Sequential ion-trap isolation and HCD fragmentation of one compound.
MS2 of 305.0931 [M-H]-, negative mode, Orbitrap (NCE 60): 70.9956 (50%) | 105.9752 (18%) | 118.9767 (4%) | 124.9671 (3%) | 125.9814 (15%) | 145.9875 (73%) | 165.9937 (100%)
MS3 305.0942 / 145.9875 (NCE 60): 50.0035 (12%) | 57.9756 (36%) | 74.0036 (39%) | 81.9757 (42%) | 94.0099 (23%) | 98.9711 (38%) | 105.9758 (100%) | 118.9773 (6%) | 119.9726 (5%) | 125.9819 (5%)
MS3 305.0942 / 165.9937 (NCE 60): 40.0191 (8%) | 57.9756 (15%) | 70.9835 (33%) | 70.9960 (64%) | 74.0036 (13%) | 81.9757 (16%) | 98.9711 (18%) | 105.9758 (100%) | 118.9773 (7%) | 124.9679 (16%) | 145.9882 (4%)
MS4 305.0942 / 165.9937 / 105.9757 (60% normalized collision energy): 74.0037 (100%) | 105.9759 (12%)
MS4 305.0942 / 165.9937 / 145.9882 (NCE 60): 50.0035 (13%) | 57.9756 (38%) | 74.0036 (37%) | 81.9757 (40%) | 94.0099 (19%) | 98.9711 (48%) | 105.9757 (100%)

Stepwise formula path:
C13H16F3N2OS-, minus C8H14FNO gives C5H2F2NS-
C13H16F3N2OS-, minus C8H13NO gives C5H3F3NS-, minus F3H3 gives C5NS-
C13H16F3N2OS-, minus C8H13NO gives C5H3F3NS-, minus FH gives C5H2F2NS-
Formula: C13H17F3N2OS
Smiles: CCC1(CNC(=O)Cc2nc(C(F)(F)F)cs2)CCC1
